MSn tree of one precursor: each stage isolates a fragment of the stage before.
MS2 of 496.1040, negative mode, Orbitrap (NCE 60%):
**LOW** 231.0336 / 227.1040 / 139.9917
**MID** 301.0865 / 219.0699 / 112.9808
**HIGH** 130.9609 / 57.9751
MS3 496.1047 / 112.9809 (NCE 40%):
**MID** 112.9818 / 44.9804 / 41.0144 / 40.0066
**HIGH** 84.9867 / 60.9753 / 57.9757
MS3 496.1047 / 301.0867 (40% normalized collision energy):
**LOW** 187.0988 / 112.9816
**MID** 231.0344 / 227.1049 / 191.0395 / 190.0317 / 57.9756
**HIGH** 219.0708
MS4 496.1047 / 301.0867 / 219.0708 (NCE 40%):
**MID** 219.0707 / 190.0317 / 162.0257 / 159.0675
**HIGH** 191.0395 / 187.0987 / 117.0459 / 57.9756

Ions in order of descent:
C22H22N7OS3-, minus C19H21N5S2 gives C3HN2OS-
{"adduct": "[M-H]-", "formula": "C22H23N7OS3", "smiles": "CCn1c(SCC(=O)Nc2nnc(SCc3cccc(C)c3)s2)nnc1-c1ccc(N)cc1"}
